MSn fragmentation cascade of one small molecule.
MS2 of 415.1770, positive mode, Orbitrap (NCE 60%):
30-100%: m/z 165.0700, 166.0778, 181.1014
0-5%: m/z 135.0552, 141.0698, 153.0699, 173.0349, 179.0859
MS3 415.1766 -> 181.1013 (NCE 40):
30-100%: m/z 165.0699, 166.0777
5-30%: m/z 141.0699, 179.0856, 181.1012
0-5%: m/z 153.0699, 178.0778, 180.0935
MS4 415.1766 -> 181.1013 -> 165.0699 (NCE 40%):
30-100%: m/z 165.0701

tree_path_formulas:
C24H23N4O3+ -(C10H10N4O3)-> C14H13+ -(CH4)-> C13H9+
Adduct	[M+H]+
Formula	C24H22N4O3
Smiles	Cc1ccc(-c2cccc(CNC(=O)Nc3cccc(N4C(=O)CNC4=O)c3)c2)cc1
Name	1-[3-(2,5-dioxoimidazolidin-1-yl)phenyl]-3-({4'-methyl-[1,1'-biphenyl]-3-yl}methyl)urea
